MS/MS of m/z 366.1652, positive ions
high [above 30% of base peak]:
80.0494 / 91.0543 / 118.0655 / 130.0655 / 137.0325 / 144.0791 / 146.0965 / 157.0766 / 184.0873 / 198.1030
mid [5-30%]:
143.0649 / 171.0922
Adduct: [M+H]+
Candidate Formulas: C16H18F3N7 (+0.9 ppm), C15H25F2N3O3S (-1.5 ppm), C20H22F3NO2 (-6.4 ppm); 72 CHNOPSFCl formulas within 10 ppm
Formula: C16H18F3N7
Fragments: 184.0873 C11H10N3+; 157.0766 C10H9N2+; 91.0543 C7H7+
Smiles: CCc1c(NCc2nnnn2CC(F)(F)F)cnn1-c1ccccc1C
Instrument: Bruker timsTOF Pro 2
Collision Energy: 60 eV
Ccs: 180.3
